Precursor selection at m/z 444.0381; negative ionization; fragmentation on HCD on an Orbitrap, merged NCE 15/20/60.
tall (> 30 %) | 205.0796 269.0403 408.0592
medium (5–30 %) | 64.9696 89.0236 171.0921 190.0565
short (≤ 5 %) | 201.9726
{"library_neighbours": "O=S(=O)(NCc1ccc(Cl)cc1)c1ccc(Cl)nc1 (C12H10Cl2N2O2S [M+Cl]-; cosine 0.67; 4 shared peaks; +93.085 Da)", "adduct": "[M+Cl]-", "candidate_formulas": "C18H20ClN3O2S2 (+0.4 ppm), C11H8F5N9O3 (+4.1 ppm), C13H20ClF3NO6P (+4.4 ppm); 112 CHNOPSFCl formulas within 5 ppm", "formula": "C18H20ClN3O2S2", "class": "Benzene and substituted derivatives / Halobenzenes", "smiles": "Cc1[nH]nc(-c2c(C)sc(C)c2S(=O)(=O)NCc2ccc(Cl)cc2)c1C", "name": "N-[(4-CHLOROPHENYL)METHYL]-4-(3,4-DIMETHYL-1H-PYRAZOL-5-YL)-2,5-DIMETHYLTHIOPHENE-3-SULFONAMIDE"}
